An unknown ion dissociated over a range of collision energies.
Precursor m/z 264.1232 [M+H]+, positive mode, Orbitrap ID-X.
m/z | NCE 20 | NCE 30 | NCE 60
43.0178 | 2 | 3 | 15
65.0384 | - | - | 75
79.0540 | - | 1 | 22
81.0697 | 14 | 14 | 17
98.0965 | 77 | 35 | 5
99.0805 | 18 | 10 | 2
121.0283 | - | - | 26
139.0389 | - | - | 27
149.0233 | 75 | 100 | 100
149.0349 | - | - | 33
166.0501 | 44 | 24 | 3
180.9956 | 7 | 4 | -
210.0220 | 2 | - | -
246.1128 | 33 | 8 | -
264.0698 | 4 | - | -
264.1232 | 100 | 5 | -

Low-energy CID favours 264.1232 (C14H18NO4+), whereas high-energy CID favours 149.0233 (C8H5O3+).
MS2 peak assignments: 246.1128 C14H16NO3+, 166.0501 C8H8NO3+, 149.0233 C8H5O3+, 121.0283 C7H5O2+, 99.0805 C6H11O+, 98.0965 C6H12N+, 81.0697 C6H9+, 79.0540 C6H7+. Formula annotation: C14H17NO4. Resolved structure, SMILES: CC1(C)OCCC1NC(=O)c1ccc(C(=O)O)cc1. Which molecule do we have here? 4-[(2,2-dimethyloxolan-3-yl)carbamoyl]benzoic acid.
